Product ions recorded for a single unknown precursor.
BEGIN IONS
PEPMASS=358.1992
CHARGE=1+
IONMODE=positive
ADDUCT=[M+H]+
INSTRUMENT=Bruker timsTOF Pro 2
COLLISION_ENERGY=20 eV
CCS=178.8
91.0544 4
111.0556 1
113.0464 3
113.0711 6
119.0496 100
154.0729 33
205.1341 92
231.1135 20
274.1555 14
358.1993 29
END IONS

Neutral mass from [M+H]+: 358.1992 - 1.0073 = 357.1919 Da.
Got 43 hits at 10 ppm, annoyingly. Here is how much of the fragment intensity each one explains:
C12H26F3N7S -0.9 ppm, 99%
C14H24FN7O3 -1.5 ppm, 100%
C17H23N7O2 +1.7 ppm, 100%
C17H31N3OS2 +3.0 ppm, 99%
Tied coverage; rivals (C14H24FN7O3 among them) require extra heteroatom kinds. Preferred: C17H23N7O2, +1.7 ppm, RDBE 10.
Which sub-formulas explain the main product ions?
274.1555 C15H20N3O2+, loss of C2H4N4
231.1135 C13H15N2O2+, loss of C4H9N5
205.1341 C12H17N2O+, loss of C5H7N5O
154.0729 C5H8N5O+, loss of C12H16N2O
119.0496 C8H7O+, loss of C9H17N7O
113.0711 C5H9N2O+, loss of C12H15N5O
91.0544 C7H7+, loss of C10H17N7O2
Fragment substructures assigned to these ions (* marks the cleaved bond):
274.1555 *C(C)NC(=O)N1CCN(C(=O)c2ccc(C)cc2)CC1
231.1135 *C(=O)N1CCN(C(=O)c2ccc(C)cc2)CC1
205.1341 *N1CCN(C(=O)c2ccc(C)cc2)CC1
154.0729 *C(=O)NC(C)c1nnnn1C
This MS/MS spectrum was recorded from Cc1ccc(C(=O)N2CCN(C(=O)NC(C)c3nnnn3C)CC2)cc1, which has the formula C17H23N7O2.
